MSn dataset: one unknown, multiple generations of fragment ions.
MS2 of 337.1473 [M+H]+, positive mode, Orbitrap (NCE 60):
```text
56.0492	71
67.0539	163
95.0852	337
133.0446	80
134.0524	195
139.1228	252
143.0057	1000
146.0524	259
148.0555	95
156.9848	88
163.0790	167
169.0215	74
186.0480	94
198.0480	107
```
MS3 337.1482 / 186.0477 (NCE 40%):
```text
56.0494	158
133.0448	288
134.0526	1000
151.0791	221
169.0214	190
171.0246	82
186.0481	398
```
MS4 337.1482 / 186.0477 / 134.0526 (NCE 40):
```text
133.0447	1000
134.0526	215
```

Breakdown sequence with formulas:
C18H23ClFN2O+, minus C9H13NO gives C9H10ClFN+, minus ClH3N gives C9H7F+
formula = C18H22ClFN2O
smiles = CC1(C#N)CCC(NC2CCOC2c2ccc(Cl)c(F)c2)CC1
